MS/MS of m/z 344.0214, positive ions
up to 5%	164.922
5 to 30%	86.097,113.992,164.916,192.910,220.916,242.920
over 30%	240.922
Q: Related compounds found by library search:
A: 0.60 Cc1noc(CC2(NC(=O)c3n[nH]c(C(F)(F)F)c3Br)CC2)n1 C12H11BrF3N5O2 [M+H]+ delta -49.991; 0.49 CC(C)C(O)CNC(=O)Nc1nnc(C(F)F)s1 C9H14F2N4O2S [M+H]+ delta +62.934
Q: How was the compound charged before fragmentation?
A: [M+H]+
Q: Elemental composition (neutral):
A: C10H13BrF3N3O2
Q: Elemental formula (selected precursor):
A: C10H14BrF3N3O2+
Q: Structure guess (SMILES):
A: CCC(O)C(C)NC(=O)c1n[nH]c(C(F)(F)F)c1Br
Q: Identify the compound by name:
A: 4-bromo-N-(3-hydroxypentan-2-yl)-5-(trifluoromethyl)-1H-pyrazole-3-carboxamide
Q: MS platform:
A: Bruker timsTOF Pro 2
Q: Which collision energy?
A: 40 eV
Q: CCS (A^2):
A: 160.8
